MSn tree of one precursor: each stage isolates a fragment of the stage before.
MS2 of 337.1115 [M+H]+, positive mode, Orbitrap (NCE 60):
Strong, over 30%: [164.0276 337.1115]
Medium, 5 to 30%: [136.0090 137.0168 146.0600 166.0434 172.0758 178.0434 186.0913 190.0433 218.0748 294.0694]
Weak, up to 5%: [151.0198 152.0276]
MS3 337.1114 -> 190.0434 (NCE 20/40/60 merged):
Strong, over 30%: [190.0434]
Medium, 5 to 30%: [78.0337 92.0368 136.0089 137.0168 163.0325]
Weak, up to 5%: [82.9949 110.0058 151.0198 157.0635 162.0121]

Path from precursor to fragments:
C18H17N4OS+ -(C9H9NO)-> C9H8N3S+
- Formula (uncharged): C18H16N4OS
- Top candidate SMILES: c1ccc2oc(C3CCCN(c4nc5cnccc5s4)C3)nc2c1
